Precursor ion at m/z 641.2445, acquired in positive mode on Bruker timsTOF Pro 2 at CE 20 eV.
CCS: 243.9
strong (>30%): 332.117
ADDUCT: [2M+Na]+
FORMULA: C18H16FN3O
FRAGMENTS: 332.117 C18H16FN3NaO+
